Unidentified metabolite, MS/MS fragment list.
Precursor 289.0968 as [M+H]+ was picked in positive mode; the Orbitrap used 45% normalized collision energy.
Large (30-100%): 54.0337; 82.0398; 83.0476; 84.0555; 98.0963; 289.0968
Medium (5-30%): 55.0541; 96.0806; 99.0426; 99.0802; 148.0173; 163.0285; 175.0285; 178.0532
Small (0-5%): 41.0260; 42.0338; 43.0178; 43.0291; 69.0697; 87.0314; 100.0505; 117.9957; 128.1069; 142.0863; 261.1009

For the [M+H]+ case the neutral comes to 289.0968 - 1.0073 = 288.0895 Da.
My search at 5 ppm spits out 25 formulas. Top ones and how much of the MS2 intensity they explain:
C10H16N4O4S +1.0 ppm, 100%
C9H14FN6O2P -1.6 ppm, 99%
C10H14ClFN6O -2.2 ppm, 89%
Going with C10H16N4O4S here - most fragments fit it, +1.0 ppm off, RDBE 5.
Here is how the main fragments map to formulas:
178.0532 C6H12NO3S+, loss of C4H5N3O
175.0285 C4H7N4O2S+, loss of C6H10O2
148.0173 C3H6N3O2S+, loss of C7H11NO2
98.0963 C6H12N+, loss of C4H5N3O4S
96.0806 C6H10N+, loss of C4H7N3O4S
84.0555 C3H6N3+, loss of C7H11NO4S
83.0476 C3H5N3+, loss of C7H12NO4S
82.0398 C3H4N3+, loss of C7H13NO4S
54.0337 C3H4N+, loss of C7H13N3O4S
Bond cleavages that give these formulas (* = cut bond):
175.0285 *CN(*)S(=O)(=O)c1cnnn1C
148.0173 *S(=O)(=O)c1cnnn1C
98.0963 *C1N(*)CCC1(C)C
96.0806 *C1N(*)CCC1(C)C
Everything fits Cn1nncc1S(=O)(=O)N1CCC(C)(C)C1C(=O)O, a C10H16N4O4S molecule.
Can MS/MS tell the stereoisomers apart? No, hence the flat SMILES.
